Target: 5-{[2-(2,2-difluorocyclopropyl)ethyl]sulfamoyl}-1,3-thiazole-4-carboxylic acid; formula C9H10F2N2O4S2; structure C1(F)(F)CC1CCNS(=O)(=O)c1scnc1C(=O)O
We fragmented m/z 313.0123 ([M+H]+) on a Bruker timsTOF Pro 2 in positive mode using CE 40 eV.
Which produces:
70.9833 431 C2HNS+
77.0200 999 C3H3F2+
83.9907 449 C3H2NS+
85.0452 489 C5H6F+
111.0014 277
111.9858 514
126.9730 849
146.0057 265
163.0331 328
172.9484 704
176.9785 260 C4H5N2O2S2+
188.0346 301
190.9574 319 C4H3N2O3S2+
193.9379 652
202.9591 240
219.0256 227 C7H11N2O2S2+
